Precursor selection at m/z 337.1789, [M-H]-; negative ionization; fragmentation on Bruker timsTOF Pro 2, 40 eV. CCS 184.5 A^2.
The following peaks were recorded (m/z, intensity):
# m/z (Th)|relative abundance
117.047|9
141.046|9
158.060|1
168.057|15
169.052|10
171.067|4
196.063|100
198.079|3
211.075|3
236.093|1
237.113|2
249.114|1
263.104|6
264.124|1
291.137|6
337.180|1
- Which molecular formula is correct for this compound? C18H22N6O
- Best-matching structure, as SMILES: CCOC1(CNc2ccc3nnc(-c4ccncc4)n3n2)CCCC1
